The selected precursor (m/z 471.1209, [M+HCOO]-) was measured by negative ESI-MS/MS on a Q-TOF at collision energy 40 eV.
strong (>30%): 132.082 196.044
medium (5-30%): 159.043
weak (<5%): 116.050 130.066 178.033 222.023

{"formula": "C20H21F3N2O3S", "smiles": "CC(Cc1ccc(C(F)(F)F)cc1)NC(=O)N1CCS(=O)(=O)c2ccccc2C1"}
